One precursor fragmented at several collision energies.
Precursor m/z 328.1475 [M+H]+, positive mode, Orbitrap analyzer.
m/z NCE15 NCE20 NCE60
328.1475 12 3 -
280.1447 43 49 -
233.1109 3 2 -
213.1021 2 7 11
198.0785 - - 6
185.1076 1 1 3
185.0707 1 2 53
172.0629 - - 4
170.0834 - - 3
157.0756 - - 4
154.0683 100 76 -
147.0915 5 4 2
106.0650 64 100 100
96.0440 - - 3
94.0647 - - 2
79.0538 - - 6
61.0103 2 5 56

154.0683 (C8H12NS+) rules the low-energy spectrum, and 106.0650 (C7H8N+) rules the high-energy one.
Question: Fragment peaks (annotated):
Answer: 280.1447 C17H18N3O+, 213.1021 C13H13N2O+, 185.0707 C11H9N2O+, 154.0683 C8H12NS+, 106.0650 C7H8N+, 61.0103 C2H5S+
Question: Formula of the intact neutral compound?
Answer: C18H21N3OS
Question: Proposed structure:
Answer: CSCCC(C(=O)Nc1ccc2c(ccn2C)c1)n1cccc1
